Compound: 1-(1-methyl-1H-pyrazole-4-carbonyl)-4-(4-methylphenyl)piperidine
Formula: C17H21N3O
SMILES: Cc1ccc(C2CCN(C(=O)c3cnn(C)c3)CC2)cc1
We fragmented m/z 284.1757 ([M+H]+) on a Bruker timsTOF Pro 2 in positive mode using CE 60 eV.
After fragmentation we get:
m/z	abundance	Ion
129.0701	6	C10H9+
115.0546	3	C9H7+
109.0398	100	C5H5N2O+
105.0702	12	C8H9+
91.0542	4	C7H7+
82.0288	6	C4H4NO+
81.0447	3	C4H5N2+
79.0542	2	C6H7+
77.0389	2	C6H5+
CCS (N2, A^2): 174.7
